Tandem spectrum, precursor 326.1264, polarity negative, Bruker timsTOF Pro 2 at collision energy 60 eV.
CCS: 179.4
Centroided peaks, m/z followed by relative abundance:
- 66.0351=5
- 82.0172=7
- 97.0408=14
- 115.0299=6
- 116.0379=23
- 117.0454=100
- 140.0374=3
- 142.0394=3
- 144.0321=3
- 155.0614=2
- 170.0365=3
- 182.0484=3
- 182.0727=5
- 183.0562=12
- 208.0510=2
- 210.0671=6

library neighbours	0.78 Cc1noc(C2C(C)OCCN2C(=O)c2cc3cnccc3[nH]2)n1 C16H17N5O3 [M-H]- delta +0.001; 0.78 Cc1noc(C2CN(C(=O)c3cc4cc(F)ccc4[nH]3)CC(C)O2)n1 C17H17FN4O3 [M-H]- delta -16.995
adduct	[M-H]-
formula	C16H17N5O3
smiles	Cn1cc(OC2CN(C(=O)c3cccc4cn[nH]c34)CC2O)cn1
